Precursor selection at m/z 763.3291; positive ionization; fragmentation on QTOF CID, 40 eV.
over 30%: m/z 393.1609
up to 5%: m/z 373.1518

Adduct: [2M+Na]+
Formula: C18H24F2N2O4
